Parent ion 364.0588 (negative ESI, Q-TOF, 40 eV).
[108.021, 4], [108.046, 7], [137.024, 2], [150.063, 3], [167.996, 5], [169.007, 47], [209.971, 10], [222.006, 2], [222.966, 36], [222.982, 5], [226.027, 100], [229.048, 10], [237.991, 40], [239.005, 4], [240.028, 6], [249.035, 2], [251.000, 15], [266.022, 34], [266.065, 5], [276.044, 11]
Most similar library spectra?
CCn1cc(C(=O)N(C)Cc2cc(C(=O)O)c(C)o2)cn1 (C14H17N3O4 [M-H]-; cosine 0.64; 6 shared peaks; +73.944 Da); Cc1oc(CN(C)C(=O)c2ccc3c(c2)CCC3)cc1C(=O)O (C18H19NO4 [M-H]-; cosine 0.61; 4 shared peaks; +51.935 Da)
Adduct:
[M-H]-
Calculate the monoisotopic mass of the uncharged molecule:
365.0666
Formula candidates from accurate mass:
C17H16ClNO6 (-1.5 ppm), C11H20Cl2F2N3O2P (+6.2 ppm), C10H16Cl2F3N5O2 (+7.6 ppm), C12H22Cl2FNO4S (+8.3 ppm); 130 CHNOPSFCl formulas within 10 ppm
What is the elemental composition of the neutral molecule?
C17H16ClNO6
For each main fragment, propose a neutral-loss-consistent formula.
226.027 C10H9ClNO3-; 169.007 C8H6ClO2-; 108.046 C6H6NO-
What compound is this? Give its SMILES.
Cc1oc(CN(C)C(=O)c2cc(Cl)c3c(c2)OCCO3)cc1C(=O)O
